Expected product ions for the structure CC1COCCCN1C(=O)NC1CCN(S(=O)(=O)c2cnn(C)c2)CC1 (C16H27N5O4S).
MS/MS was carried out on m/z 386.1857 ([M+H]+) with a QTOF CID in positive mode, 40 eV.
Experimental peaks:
Major (>30%)	84.045 [C4H6NO+]	116.108 [C6H14NO+]
Moderate (5-30%)	88.077 [C4H10NO+]	98.097 [C6H12N+]	142.087 [C7H12NO2+]	145.007 [C4H5N2O2S+]
Minor (<5%)	86.061 [C4H8NO+]	174.034
